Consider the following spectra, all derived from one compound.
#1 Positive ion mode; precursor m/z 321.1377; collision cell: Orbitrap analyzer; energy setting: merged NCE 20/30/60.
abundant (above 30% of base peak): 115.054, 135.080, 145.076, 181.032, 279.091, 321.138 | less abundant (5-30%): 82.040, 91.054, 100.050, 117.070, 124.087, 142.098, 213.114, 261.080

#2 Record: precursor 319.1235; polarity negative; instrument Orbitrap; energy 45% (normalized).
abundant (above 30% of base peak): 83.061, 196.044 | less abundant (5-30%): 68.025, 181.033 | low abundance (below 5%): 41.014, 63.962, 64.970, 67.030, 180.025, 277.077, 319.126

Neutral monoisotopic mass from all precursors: 320.1304 from 321.1377 as [M+H]+; 320.1308 from 319.1235 as [M-H]-.
Top-ranked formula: C15H20N4O2S. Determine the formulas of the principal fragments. from the [M-H]- precursor, 277.077 C12H13N4O2S-, 196.044 C9H10NO2S-, 181.033 C9H9O2S-, 68.025 C2H2N3-, 63.962 O2S-. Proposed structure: CC(C)n1ncnc1CNS(=O)(=O)c1ccc2c(c1)CCC2.
